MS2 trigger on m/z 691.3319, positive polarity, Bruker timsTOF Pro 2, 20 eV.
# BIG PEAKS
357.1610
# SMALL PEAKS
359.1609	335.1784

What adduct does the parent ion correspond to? [2M+Na]+. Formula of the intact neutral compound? C18H26N2O2S. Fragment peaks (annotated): 357.1610 C18H26N2NaO2S+. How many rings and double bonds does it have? 7.
